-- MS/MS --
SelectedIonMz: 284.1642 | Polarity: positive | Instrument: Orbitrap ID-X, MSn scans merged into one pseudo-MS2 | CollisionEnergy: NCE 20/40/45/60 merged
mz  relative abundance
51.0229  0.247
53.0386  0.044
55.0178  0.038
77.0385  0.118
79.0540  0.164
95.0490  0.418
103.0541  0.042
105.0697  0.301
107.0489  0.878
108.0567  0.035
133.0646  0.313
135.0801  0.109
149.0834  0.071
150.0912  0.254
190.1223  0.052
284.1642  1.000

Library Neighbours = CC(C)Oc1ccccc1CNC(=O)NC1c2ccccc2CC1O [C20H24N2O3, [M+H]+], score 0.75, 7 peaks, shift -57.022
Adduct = [M+H-H2O]+
Formula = C18H23NO3
Precursor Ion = C18H22NO2+
Fragments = 150.0912 C9H12NO+, 133.0646 C9H9O+, 107.0489 C7H7O+, 105.0697 C8H9+, 95.0490 C6H7O+, 79.0540 C6H7+, 77.0385 C6H5+, 51.0229 C4H3+
Smiles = CC(COc1ccccc1)NC(C)C(O)c1ccc(O)cc1
Name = isoxsuprine
